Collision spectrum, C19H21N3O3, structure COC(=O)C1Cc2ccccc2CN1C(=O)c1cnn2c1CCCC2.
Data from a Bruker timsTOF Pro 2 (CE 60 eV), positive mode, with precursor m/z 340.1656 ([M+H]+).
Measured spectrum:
94.0657:0.05 108.0323:0.03 121.0401:0.17 121.0767:0.04 149.0718:1.00
Collision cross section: 179.2
